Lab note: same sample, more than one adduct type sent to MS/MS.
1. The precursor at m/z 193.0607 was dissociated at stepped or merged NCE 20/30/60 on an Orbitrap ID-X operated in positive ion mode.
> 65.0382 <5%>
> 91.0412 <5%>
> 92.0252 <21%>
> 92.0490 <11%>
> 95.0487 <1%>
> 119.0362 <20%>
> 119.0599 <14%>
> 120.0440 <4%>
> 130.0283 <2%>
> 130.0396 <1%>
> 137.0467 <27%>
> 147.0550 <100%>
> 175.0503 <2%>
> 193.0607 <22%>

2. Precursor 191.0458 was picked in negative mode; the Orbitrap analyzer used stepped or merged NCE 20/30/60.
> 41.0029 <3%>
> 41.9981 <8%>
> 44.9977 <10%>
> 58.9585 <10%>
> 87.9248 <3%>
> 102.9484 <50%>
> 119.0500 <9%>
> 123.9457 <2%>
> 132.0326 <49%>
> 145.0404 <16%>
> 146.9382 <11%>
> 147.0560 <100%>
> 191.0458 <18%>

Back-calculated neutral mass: 192.0534 from 193.0607 as [M+H]+, 192.0531 from 191.0458 as [M-H]-.
1. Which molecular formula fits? C9H8N2O3
2. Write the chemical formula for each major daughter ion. from the [M+H]+ precursor, 147.0550 C8H7N2O+, 119.0599 C7H7N2+
3. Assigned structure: O=C(O)Cn1[nH]c2ccccc2c1=O
